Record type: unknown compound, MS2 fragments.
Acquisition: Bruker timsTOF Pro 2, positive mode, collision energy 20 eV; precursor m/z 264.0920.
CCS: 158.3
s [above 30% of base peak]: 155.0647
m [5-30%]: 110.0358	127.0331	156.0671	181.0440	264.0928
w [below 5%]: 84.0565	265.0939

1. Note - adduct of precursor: [M+H]+
2. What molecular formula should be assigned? C11H13N5OS
3. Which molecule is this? 1-(4-cyclobutyl-1,3-thiazol-2-yl)-3-(1H-pyrazol-3-yl)urea
4. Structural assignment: O=C(Nc1cc[nH]n1)Nc1nc(C2CCC2)cs1
